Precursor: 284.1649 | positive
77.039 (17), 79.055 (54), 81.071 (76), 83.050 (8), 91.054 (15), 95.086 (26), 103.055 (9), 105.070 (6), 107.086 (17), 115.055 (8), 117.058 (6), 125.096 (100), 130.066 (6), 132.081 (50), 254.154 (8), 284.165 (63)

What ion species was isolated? [M+H-NH3]+. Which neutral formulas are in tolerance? C18H24N2O2 (+1.3 ppm), C13H25ClN6 (+4.2 ppm), C12H26F2N2O4 (-6.3 ppm), C16H23F3N2 (+9.5 ppm); 17 CHNOPSFCl formulas within 10 ppm. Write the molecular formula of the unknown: C18H24N2O2. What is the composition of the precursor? C18H22NO2+. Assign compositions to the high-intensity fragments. 125.096 C8H13O+, 81.071 C6H9+, 79.055 C6H7+. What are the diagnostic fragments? 91.054 = benzyl/tropylium; 77.039 = phenyl. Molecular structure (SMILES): N(C(=O)C1(C2CC2)CCOCC1)C1Cc2ccccc2C1N. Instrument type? Bruker timsTOF Pro 2. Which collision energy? 20/40/60 eV combined. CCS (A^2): 177.7.
